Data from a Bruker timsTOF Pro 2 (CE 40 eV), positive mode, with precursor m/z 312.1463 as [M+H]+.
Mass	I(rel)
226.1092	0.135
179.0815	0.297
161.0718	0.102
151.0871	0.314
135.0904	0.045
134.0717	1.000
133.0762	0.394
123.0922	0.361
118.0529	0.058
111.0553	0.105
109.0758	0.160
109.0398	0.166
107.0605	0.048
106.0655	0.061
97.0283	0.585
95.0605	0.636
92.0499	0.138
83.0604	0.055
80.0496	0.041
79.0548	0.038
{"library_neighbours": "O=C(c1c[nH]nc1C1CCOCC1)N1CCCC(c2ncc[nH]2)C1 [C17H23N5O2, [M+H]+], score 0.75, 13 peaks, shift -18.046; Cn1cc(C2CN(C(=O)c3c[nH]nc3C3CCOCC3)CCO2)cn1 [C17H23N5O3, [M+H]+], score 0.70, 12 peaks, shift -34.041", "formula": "C16H17N5O2", "smiles": "Cn1cc(C2OCCC2C(=O)Nc2n[nH]c3ccccc23)cn1"}
